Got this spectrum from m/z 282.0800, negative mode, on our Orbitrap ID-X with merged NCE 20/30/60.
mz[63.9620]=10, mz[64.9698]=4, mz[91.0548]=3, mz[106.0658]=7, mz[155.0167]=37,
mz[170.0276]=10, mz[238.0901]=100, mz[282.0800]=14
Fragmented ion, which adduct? [M-H]-
Formulas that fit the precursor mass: C8H18ClN5O2S (+1.1 ppm), C14H10FN5O (+1.2 ppm), C13H17NO4S (-2.0 ppm), C12H15FN3O2P (-4.6 ppm); 11 CHNOPSFCl formulas within 5 ppm
Neutral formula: C13H17NO4S
Can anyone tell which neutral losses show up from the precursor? CO2 (carbon dioxide) to 238.0901
Deduced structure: Cc1ccc(S(=O)(=O)N2CCCC(C(=O)O)C2)cc1
